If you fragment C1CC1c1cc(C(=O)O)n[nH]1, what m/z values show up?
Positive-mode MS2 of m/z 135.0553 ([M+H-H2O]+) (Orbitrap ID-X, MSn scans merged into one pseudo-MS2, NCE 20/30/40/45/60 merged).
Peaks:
95.0490;100 135.0551;86(C7H7N2O+) 53.0384;44 51.0228;33 53.0019;29 80.0491;23 77.0384;19 105.0445;15(C6H5N2+) 94.0286;9 107.0602;9(C6H7N2+) 54.0336;9 79.0539;7 56.0492;6 67.0286;6(C3H3N2+) 42.0337;4 66.0335;4 79.0174;3 67.0542;3
